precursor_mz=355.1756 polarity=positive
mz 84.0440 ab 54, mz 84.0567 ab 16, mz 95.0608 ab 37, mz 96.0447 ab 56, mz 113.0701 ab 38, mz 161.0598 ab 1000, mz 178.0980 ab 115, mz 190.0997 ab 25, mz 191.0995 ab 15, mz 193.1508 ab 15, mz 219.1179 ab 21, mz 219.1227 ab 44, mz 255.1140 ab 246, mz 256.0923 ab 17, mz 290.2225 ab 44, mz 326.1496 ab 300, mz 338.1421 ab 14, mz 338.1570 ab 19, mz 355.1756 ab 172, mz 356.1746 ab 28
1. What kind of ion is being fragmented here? [M+H]+
2. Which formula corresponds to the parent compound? C19H22N4O3
3. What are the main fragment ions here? 326.1496 C18H20N3O3+, 255.1140 C15H15N2O2+, 178.0980 C9H12N3O+, 161.0598 C10H9O2+, 96.0447 C5H6NO+
4. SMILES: COc1ccc2oc(CNC3CCC(=O)NC3c3cnn(C)c3)cc2c1
5. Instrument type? Bruker timsTOF Pro 2
6. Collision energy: 20 eV
7. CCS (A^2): 180.0
